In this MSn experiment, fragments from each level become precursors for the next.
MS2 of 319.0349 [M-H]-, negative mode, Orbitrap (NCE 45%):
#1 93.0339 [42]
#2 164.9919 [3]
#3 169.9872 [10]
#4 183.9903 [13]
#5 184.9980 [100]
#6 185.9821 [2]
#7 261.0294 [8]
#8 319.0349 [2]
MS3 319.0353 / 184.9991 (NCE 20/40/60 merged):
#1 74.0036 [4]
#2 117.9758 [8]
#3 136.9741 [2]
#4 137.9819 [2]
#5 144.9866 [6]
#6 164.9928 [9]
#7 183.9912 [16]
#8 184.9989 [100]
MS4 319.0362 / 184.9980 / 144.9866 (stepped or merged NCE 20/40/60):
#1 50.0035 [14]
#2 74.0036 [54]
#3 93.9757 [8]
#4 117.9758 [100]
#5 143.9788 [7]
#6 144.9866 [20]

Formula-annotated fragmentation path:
C15H9F2N2O2S-, minus C8H6O2 gives C7H3F2N2S-, minus F2H2 gives C7HN2S-
FORMULA: C15H10F2N2O2S
SMILES: O=C(COc1ccccc1)Nc1nc2c(F)cc(F)cc2s1
